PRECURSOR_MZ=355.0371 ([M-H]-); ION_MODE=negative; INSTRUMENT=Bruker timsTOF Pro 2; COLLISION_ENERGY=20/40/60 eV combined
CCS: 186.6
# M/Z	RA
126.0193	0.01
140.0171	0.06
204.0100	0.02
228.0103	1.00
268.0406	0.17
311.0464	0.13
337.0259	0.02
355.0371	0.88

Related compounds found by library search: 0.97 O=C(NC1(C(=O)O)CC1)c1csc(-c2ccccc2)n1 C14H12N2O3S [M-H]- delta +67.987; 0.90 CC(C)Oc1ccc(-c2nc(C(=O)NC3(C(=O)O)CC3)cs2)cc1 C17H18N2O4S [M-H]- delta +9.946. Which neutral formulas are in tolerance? C15H11F3N2O3S (+0.4 ppm), C10H7ClF2N10O (-4.8 ppm), C15H14ClF5S (+5.3 ppm), C10H12N8O3S2 (-8.4 ppm); 160 CHNOPSFCl formulas within 10 ppm. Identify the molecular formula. C15H11F3N2O3S. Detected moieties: carboxylic acid; amide; benzene ring; thiazole; trifluoromethyl. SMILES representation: O=C(NC1(C(=O)O)CC1)c1csc(-c2cccc(C(F)(F)F)c2)n1. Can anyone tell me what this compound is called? 1-{2-[3-(trifluoromethyl)phenyl]-1,3-thiazole-4-amido}cyclopropane-1-carboxylic acid.
